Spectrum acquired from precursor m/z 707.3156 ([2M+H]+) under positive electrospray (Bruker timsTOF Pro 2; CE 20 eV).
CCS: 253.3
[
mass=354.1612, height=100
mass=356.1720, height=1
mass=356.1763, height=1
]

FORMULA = C20H20FN3O2
